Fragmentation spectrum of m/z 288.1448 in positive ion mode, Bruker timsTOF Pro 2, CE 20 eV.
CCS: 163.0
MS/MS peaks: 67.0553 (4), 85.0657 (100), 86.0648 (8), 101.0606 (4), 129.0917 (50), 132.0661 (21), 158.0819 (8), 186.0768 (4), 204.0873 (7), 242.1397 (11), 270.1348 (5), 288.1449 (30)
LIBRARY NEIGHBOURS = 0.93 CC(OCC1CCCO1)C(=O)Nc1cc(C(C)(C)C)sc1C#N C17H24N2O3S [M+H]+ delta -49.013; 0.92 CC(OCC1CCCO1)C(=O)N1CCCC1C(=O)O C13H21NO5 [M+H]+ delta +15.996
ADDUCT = [M+H]+
FORMULA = C13H21NO6
FRAGMENTS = 270.1348 C13H20NO5+, 242.1397 C12H20NO4+, 204.0873 C8H14NO5+, 158.0819 C7H12NO3+, 132.0661 C5H10NO3+, 129.0917 C7H13O2+, 101.0606 C5H9O2+, 85.0657 C5H9O+
GROUPS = carboxylic acid, amide, morpholine
SMILES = CC(OCC1CCCO1)C(=O)N1CCOCC1C(=O)O
